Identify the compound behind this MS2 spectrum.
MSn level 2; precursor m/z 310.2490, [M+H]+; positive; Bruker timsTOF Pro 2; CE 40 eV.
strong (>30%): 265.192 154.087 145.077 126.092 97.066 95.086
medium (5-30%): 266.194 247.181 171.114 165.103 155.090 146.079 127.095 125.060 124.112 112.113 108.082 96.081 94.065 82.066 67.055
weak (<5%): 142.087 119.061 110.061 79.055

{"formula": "C17H31N3O2", "rdbe": "4", "smiles": "CN(C)C1(CNC(=O)C23CNCC2CCOC3)CCCCC1", "name": "rac-(3aR,7aR)-N-{[1-(dimethylamino)cyclohexyl]methyl}-octahydropyrano[3,4-c]pyrrole-3a-carboxamide"}
